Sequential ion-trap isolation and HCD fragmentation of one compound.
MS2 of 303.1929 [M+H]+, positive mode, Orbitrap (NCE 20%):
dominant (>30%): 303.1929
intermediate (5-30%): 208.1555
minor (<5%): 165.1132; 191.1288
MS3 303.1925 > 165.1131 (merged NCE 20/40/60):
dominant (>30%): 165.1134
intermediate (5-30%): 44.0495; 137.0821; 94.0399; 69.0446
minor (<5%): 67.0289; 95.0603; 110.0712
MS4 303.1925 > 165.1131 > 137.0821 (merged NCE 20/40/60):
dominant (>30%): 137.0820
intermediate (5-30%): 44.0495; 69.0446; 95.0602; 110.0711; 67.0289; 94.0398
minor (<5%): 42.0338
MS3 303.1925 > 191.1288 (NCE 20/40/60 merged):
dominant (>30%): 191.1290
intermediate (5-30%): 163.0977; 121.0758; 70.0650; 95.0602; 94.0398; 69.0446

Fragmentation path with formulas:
C15H23N6O+ -(C7H10N2O)-> C8H13N4+ -(C2H4)-> C6H9N4+
C15H23N6O+ -(C5H8N2O)-> C10H15N4+
formula	C15H22N6O
smiles	c1cc(N2CCN(Cc3cnoc3C)CC2)nc(NCC)n1
